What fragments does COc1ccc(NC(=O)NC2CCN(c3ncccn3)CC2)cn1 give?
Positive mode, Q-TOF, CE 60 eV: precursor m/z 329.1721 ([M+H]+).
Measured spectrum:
+++ (above 30% of base peak) at m/z 108.055 [C5H6N3+],119.023,134.071 [C7H8N3+],136.027,151.049.
++ (5-30%) at m/z 79.029 [C4H3N2+],81.043,91.029 [C5H3N2+],106.042 [C5H4N3+],108.034 [C5H4N2O+],108.059,110.046,133.064,136.032,151.053.
